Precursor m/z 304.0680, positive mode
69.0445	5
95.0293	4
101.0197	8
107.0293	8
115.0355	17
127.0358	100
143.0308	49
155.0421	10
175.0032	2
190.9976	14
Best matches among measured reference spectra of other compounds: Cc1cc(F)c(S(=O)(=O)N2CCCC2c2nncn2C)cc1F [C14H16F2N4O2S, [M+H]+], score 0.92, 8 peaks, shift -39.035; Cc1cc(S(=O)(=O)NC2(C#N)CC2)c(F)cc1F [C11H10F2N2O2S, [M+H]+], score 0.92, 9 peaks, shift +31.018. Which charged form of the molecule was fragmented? [M+H]+. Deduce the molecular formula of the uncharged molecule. C10H11F2N5O2S. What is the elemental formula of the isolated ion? C10H12F2N5O2S+. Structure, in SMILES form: Cc1cc(S(=O)(=O)NCc2nnn(C)n2)c(F)cc1F. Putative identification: 2,4-difluoro-5-methyl-N-[(2-methyl-2H-1,2,3,4-tetrazol-5-yl)methyl]benzene-1-sulfonamide. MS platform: Bruker timsTOF Pro 2. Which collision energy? 40 eV. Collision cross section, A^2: 161.7.
